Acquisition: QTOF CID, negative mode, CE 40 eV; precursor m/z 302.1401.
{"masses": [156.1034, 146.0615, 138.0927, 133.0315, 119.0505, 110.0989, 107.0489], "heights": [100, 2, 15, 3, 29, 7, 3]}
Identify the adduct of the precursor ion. [M-H]-. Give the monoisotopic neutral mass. 303.1471. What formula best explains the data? C17H21NO4. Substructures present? carboxylic acid; amide; benzene ring; piperidine. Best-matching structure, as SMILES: C1CCC(CCC(=O)O)N(C(=O)C2COc3ccccc32)C1.
